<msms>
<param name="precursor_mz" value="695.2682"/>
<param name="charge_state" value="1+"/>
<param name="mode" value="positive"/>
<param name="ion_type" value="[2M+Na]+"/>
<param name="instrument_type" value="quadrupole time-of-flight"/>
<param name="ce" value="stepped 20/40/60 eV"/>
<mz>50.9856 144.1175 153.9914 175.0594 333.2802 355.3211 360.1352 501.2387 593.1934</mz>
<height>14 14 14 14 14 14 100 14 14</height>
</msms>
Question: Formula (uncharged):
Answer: C16H18F2N4O2
Question: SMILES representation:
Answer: c1(F)c(C)ccc(F)c1C(=O)NCC1CC(c2nnc[nH]2)CC1O
